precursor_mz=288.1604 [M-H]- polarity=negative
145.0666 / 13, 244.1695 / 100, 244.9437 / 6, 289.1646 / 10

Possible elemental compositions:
C17H23NO3 (-0.4 ppm), C12H24ClN5O (+2.6 ppm), C10H23N7OS (-2.8 ppm); 12 CHNOPSFCl formulas within 10 ppm
Formula:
C17H23NO3
Annotated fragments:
244.1695 C16H22NO-, 145.0666 C10H9O-
Groups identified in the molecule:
carboxylic acid, amide, benzene ring
Suggested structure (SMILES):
CC(CC(=O)NC1CCCCC1)(C(=O)O)c1ccccc1
Which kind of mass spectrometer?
Bruker timsTOF Pro 2
CE:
20/40 eV combined
CCS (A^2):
171.0
